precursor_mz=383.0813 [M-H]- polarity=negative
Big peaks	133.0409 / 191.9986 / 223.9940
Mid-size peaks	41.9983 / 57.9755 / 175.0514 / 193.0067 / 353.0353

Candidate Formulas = C21H13ClN6 (-1.2 ppm), C13H22ClF4O4P (+1.4 ppm), C8H20ClF3N8S2 (-1.9 ppm), C20H17ClN2O4 (+2.3 ppm); 92 CHNOPSFCl formulas within 5 ppm
Formula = C20H17ClN2O4
Fragments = 191.9986 C10H5ClO2-; 175.0514 C9H7N2O2-; 133.0409 C7H5N2O-
Groups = amide, methoxy, benzene ring, aryl chloride
Smiles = COc1cc(Cl)cc2c1OC=CC(C(=O)Nc1ccc(NC(C)=O)cc1)=C2
Instrument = Orbitrap ID-X
Collision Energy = 60% (normalized)
